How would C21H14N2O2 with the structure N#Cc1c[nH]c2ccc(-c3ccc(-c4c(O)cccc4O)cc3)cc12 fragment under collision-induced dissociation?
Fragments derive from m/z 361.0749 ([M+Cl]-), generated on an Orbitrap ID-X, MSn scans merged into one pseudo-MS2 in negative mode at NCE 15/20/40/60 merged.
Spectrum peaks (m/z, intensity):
| Ion m/z | INTENSITY |
| :--- | :--- |
| 41.998 | 0.037 |
| 216.068 | 0.020 |
| 228.068 | 0.033 |
| 254.084 | 0.105 |
| 256.063 | 0.035 |
| 257.071 | 0.070 |
| 267.092 | 0.060 |
| 269.107 | 0.080 |
| 280.099 | 0.118 |
| 281.107 | 0.190 |
| 297.102 | 0.023 |
| 325.097 | 1.000 |
